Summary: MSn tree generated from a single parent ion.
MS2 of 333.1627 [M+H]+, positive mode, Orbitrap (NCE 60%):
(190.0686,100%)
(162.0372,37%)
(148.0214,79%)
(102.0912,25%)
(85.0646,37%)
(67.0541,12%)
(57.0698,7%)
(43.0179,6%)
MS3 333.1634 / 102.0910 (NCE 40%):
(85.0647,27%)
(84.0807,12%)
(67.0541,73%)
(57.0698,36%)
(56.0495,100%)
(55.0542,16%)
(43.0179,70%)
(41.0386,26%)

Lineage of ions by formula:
C18H25N2O2S+, minus C13H13NOS gives C5H12NO+
FORMULA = C18H24N2O2S
SMILES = CCCn1cc(SCC(=O)NCC2CCCO2)c2ccccc21
